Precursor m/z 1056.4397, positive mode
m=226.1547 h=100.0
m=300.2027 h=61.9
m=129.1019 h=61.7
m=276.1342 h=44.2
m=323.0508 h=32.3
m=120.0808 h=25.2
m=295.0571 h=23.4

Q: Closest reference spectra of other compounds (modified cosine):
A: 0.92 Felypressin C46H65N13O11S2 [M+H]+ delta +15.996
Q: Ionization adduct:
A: [M+H]+
Q: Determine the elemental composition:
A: C46H65N13O12S2
Q: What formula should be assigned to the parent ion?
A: C46H66N13O12S2+
Q: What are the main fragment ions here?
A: 300.2027 C13H26N5O3+; 120.0808 C8H10N+
Q: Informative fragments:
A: 120.0808 = phenylalanine immonium
Q: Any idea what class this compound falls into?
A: Organic acids and derivatives > Carboxylic acids and derivatives > Amino acids, peptides, and analogues
Q: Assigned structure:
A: NCCCCC(NC(=O)C1CCCN1C(=O)C1CSSCC(N)C(=O)NC(Cc2ccc(O)cc2)C(=O)NC(Cc2ccccc2)C(=O)NC(CCC(N)=O)C(=O)NC(CC(N)=O)C(=O)N1)C(=O)NCC(N)=O
Q: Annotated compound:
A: Lypressin
Q: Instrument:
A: Orbitrap ID-X
Q: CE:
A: NCE 30
